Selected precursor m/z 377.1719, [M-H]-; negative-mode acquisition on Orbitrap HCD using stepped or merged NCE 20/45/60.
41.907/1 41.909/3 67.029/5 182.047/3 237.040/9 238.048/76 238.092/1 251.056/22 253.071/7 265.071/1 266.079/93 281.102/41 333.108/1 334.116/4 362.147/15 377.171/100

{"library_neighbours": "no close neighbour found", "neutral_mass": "378.1804", "formula": "C20H22N6O2", "fragments": "362.147 C19H18N6O2-, 334.116 C17H14N6O2-, 281.102 C15H13N4O2-, 266.079 C14H10N4O2-, 253.071 C13H9N4O2-, 251.056 C13H7N4O2-, 67.029 C3H3N2-", "smiles": "CCn1nccc1C(=O)Nc1cc(-c2cc3c(OC)cccc3n2CC)[nH]n1"}
